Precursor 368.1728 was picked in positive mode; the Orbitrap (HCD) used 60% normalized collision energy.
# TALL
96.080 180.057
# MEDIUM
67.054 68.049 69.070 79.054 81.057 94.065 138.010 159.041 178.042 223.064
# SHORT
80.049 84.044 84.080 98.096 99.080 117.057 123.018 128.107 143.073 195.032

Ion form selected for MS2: [M+H]+
Determine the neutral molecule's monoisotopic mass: 367.1663
What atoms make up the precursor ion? C18H27ClN3O3+
Which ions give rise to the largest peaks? 180.057 C10H11ClN+, 96.080 C6H10N+, 67.054 C5H7+
Ion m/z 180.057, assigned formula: C10H11ClN+
For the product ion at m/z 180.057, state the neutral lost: C8H16N2O3
Write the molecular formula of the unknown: C18H26ClN3O3
Total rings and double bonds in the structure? 7
Substructure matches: alcohol, methoxy, aniline nitrogen, urea, benzene ring, piperidine, pyrrolidine
Annotation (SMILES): COCC1(O)CCN(C(=O)NC2CCN(c3cccc(Cl)c3)C2)CC1
